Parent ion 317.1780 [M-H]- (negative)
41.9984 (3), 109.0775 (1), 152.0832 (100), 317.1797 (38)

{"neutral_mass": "318.1856", "formula": "C17H23FN4O", "fragments": "152.0832 C7H10N3O-; 41.9984 CNO-", "smiles": "c1c(C(=O)NCC(c2cccc(F)c2)N(C)C)n[nH]c1CCC", "instrument": "Orbitrap ID-X", "collision_energy": "NCE 20%"}
